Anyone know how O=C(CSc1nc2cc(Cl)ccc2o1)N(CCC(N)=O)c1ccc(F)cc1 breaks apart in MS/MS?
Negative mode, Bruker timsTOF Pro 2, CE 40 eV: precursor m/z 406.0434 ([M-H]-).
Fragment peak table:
Mz = [151.991,167.002,183.963,195.963,197.978,223.958,261.024,292.001];
rel_int = [100,7,5,73,7,4,2,9];
ann = ["C7H3ClNO-","","C7H3ClNOS-","C8H3ClNOS-","","C9H3ClNO2S-","",""]
CCS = 196.2
